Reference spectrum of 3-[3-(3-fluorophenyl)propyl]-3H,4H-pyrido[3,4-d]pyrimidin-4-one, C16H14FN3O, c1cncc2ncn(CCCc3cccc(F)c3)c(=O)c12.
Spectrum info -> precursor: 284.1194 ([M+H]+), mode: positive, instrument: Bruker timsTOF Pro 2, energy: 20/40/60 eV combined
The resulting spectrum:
(284.1199, 1.00) <C16H15FN3O+> | (148.0513, 0.91) <C7H6N3O+> | (130.0405, 0.03) <C7H4N3+> | (121.0399, 0.03) | (120.0560, 0.06) <C6H6N3+> | (119.0484, 0.04) | (109.0456, 0.18) <C7H6F+> | (105.0455, 0.08) | (103.0297, 0.03) | (93.0453, 0.13) | (83.0293, 0.03) | (78.0340, 0.13)
Ion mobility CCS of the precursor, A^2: 157.7
